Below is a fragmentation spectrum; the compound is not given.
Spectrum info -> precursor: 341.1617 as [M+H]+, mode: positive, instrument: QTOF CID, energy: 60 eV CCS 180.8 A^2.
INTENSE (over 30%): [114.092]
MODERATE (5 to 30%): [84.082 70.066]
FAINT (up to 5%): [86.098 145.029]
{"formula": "C18H20N4O3", "smiles": "O=C(Nc1ccn(CCN2CCOCC2)n1)c1coc2ccccc12"}
